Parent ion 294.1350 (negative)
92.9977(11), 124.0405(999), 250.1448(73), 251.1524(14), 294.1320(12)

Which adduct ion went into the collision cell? [M-H]-. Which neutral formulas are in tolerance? C15H21NO5 (+1.0 ppm), C14H22N3O2P (-9.1 ppm), C19H21NS (+9.5 ppm); 19 CHNOPSFCl formulas within 10 ppm. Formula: C15H21NO5. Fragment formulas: 250.1448 C14H20NO3-; 124.0405 C6H6NO2-. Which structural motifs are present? carboxylic acid, amide, furan. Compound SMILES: CCOC1CC(N(C)C(=O)c2ccc(C(=O)O)o2)C1(C)C. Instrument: Bruker timsTOF Pro 2. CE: 20 eV. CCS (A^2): 184.4.
